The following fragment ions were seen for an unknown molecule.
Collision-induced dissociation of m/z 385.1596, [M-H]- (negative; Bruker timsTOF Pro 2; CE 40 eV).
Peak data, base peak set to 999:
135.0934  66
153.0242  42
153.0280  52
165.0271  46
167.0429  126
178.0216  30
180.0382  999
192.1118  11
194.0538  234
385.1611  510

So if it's [M-H]-, the molecule itself is 385.1596 + 1.0073 = 386.1669 Da.
Searched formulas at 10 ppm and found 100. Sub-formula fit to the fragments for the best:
C19H20F2N6O +0.5 ppm, 100%
C14H26N8OS2 -0.6 ppm, 100%
C18H27FN2O4S -1.8 ppm, 100%
C16H21F3N6O2 -2.4 ppm, 100%
Product-ion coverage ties C19H20F2N6O with C14H26N8OS2; formula assigned as C19H20F2N6O (+0.5 ppm, RDBE 12).
The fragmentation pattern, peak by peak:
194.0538 C9H6F2N3-, loss of C10H13N3O
180.0382 C8H4F2N3-, loss of C11H15N3O
167.0429 C8H5F2N2-, loss of C11H14N4O
165.0271 C8H3F2N2-, loss of C11H16N4O
The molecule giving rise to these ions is Cc1c(C2C(CNc3ncnc4cc(F)c(F)cc34)CC(=O)N2C)cnn1C (C19H20F2N6O).
